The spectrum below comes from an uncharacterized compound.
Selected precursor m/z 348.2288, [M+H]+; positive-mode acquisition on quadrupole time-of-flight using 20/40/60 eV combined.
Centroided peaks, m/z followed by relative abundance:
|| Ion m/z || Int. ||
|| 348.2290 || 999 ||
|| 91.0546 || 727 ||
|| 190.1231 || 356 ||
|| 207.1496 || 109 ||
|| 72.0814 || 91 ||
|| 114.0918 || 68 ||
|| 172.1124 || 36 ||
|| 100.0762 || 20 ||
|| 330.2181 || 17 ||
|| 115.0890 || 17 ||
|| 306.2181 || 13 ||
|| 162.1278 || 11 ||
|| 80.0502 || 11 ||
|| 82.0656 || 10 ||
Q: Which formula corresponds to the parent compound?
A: C19H29N3O3
Q: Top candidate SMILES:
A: CC(=O)NC(C(=O)NCC1CC(O)CN1Cc1ccccc1)C(C)C
